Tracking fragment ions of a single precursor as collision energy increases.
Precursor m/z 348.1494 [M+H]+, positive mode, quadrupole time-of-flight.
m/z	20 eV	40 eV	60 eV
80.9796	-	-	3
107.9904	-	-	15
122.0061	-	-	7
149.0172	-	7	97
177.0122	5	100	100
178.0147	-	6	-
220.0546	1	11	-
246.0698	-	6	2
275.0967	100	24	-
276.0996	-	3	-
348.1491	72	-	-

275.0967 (C13H15N4OS+) dominates at low energy and 177.0122 (C8H5N2OS+) at high energy.
Which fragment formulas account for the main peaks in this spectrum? 275.0967 C13H15N4OS+; 220.0546 C10H10N3OS+; 177.0122 C8H5N2OS+; 149.0172 C7H5N2S+
Neutral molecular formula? C16H21N5O2S
Elucidated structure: c12ncc(C(=O)N3CCN(CC(=O)N(C)C)CC3)cc1c(C)ns2
